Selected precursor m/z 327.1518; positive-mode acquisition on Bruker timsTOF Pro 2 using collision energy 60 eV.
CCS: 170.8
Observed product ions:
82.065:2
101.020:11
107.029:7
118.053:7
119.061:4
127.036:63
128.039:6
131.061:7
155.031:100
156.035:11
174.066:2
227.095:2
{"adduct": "[M+H]+", "precursor_ion": "C16H21F2N2O3+", "formula": "C16H20F2N2O3", "rdbe": "7", "smiles": "CNC(=O)C1(COC)CCCN1C(=O)c1cc(C)c(F)cc1F"}
